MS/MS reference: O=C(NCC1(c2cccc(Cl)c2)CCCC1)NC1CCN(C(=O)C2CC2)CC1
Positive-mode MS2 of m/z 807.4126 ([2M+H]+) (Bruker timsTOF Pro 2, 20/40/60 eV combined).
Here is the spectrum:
404.210:1000 C22H31ClN3O2+ | 210.105:185 C12H17ClN+ | 195.113:136 C10H15N2O2+ | 193.079:56 C12H14Cl+ | 169.134:675 C9H17N2O+ | 152.108:177 C9H14NO+
CCS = 279.5
